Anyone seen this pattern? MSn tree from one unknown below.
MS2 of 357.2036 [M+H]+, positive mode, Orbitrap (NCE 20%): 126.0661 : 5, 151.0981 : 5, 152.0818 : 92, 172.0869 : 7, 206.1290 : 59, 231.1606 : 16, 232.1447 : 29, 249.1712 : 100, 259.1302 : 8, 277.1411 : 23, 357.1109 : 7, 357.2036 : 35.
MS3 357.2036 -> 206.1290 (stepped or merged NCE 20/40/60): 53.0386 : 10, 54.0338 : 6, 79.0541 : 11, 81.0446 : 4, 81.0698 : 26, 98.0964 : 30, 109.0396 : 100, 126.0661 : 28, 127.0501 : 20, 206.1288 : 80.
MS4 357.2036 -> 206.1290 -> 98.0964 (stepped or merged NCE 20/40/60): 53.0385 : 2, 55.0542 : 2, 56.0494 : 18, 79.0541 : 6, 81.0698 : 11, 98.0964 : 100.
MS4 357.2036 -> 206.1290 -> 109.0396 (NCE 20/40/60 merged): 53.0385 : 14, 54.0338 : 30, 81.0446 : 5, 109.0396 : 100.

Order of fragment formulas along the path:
C18H25N6O2+ -(C7H9N3O)-> C11H16N3O+ -(C5H4N2O)-> C6H12N+
C18H25N6O2+ -(C7H9N3O)-> C11H16N3O+ -(C6H11N)-> C5H5N2O+
Formula	C18H24N6O2
Smiles	Cc1cn[nH]c1C(=O)N1CCN(C(=O)c2[nH]ncc2C)C2CCCCC21
